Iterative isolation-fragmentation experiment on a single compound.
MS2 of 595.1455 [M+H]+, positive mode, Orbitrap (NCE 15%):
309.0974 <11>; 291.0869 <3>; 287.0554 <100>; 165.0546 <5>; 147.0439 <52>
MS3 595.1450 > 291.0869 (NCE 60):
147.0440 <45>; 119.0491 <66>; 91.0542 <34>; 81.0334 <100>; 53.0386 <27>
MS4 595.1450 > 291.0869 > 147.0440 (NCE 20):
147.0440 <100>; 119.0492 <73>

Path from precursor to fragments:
C30H27O13+ -(C15H12O7)-> C15H15O6+ -(C6H8O4)-> C9H7O2+
Formula: C30H26O13
Smiles: O=C(C=Cc1ccc(O)cc1)OCC1OC(Oc2ccc3c(=O)cc(-c4ccc(O)c(O)c4)oc3c2O)C(O)C(O)C1O
